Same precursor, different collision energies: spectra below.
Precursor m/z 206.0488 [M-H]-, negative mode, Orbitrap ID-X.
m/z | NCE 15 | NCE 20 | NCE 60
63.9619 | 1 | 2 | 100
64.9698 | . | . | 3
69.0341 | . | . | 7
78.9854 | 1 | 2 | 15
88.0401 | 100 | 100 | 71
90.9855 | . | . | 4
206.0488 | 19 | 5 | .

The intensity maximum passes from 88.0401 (C3H6NO2-) at low energy to 63.9619 (O2S-) at high energy.
Key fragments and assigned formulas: 88.0401 C3H6NO2-, 78.9854 CH3O2S-, 63.9619 O2S-. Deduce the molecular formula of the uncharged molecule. C7H13NO4S. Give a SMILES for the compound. CN(CC(=O)O)C1CCS(=O)(=O)C1.
